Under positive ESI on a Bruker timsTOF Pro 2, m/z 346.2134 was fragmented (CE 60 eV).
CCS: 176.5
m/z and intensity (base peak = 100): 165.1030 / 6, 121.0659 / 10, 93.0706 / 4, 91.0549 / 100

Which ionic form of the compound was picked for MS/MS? [M+H]+
Neutral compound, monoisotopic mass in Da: 345.2052
Q: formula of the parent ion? C19H28N3O3+
Note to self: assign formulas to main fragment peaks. 165.1030 C9H13N2O+, 121.0659 C8H9O+, 93.0706 C7H9+, 91.0549 C7H7+
m/z 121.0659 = C8H9O+
Q: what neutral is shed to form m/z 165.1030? C10H15NO2
Telltale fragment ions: 91.0549 = benzyl/tropylium
Best-fit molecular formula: C19H27N3O3
Determine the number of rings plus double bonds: 8
Groups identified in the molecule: alcohol; methoxy; tertiary amine; benzene ring; imidazole
Compound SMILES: c1(C2OCCC2CN(CCO)Cc2ccccc2OC)nccn1C
Name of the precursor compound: 2-{[(2-methoxyphenyl)methyl]({[(2R,3S)-2-(1-methyl-1H-imidazol-2-yl)oxolan-3-yl]methyl})amino}ethan-1-ol
